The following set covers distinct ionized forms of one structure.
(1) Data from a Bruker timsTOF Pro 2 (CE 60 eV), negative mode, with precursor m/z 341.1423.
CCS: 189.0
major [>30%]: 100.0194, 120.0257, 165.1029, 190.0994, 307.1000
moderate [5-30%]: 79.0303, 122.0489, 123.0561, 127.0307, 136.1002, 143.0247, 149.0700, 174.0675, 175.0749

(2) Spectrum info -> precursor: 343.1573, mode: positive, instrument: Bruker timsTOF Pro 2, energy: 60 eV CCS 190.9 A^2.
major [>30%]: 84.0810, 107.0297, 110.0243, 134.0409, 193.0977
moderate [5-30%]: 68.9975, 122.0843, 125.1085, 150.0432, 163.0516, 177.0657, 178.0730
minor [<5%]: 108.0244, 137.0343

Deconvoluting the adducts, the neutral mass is 342.1496 from 341.1423 as [M-H]-; 342.1500 from 343.1573 as [M+H]+.
Which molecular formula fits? C18H19FN4O2. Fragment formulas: from the [M-H]- precursor, 307.1000 C17H12FN4O-, 174.0675 C9H8N3O-, 165.1029 C9H13N2O-, 120.0257 C7H3FN-, 100.0194 C7H2N-. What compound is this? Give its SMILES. Cc1nc(C(C)(C)C)[nH]c(=O)c1C(=O)NCc1ccc(C#N)cc1F. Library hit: 2-tert-butyl-N-[(4-cyano-2-fluorophenyl)methyl]-4-methyl-6-oxo-1,6-dihydropyrimidine-5-carboxamide.
